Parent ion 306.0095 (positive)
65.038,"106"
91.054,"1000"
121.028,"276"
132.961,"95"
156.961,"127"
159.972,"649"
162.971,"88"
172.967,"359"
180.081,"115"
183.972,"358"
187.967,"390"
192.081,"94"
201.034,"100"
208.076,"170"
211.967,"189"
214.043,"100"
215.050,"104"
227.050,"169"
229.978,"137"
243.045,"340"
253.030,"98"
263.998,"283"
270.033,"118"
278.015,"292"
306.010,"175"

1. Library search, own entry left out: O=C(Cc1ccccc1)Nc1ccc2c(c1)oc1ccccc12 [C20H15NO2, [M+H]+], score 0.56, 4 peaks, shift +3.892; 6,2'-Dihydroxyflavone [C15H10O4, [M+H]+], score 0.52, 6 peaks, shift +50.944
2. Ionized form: [M+H]+
3. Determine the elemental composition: C15H9Cl2NO2
4. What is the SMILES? O=c1cc(Nc2cc(Cl)cc(Cl)c2)c2ccccc2o1
5. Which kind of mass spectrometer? Orbitrap ID-X
6. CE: NCE 60%
